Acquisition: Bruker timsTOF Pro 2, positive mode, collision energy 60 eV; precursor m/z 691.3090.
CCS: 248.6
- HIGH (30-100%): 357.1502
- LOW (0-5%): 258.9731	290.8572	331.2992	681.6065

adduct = [2M+Na]+
formula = C17H20F2N4O
fragments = 357.1502 C17H20F2N4NaO+
rdbe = 9
